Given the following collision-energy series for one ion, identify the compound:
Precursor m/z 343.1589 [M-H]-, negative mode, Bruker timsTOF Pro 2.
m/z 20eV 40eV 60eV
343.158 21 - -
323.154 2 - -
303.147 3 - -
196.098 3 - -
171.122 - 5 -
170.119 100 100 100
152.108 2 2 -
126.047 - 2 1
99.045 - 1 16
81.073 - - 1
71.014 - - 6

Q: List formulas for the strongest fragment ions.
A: 170.119 C9H16NO2-; 99.045 C5H7O2-
Q: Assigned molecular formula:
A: C15H22F2N4O3
Q: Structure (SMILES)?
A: CC(NC(=O)Nc1cnn(C)c1C(F)F)C1CC(C(=O)O)C1(C)C
